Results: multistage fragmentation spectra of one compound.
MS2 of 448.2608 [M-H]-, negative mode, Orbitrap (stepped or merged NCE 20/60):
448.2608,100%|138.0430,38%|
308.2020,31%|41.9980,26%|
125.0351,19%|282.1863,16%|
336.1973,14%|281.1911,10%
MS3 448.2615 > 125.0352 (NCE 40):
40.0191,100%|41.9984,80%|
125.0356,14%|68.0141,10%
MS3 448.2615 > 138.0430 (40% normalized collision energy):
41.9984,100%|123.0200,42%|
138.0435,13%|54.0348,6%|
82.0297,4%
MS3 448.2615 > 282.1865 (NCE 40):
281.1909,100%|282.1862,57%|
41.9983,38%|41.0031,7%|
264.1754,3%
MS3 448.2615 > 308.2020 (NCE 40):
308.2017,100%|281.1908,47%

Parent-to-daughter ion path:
C27H34N3O3- -(C22H29NO)-> C5H5N2O2-
C27H34N3O3- -(C21H28NO)-> C6H6N2O2-
C27H34N3O3- -(C8H10N2O2)-> C19H24NO-
C27H34N3O3- -(C6H8N2O2)-> C21H26NO-
Formula	C27H35N3O3
Smiles	Cc1ccc(C23CC4CC(CC(C(=O)N5CCC6(CC5)NC(=O)N(C)C6=O)(C4)C2)C3)cc1C
